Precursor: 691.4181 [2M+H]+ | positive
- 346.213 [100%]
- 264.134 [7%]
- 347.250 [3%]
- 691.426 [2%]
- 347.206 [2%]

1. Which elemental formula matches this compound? C19H27N3O3
2. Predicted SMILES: CN1CCOC2CN(C(=O)c3ccnc(OC4CCCCC4)c3)CC21
3. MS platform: Bruker timsTOF Pro 2
4. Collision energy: 20 eV
5. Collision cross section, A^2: 282.4
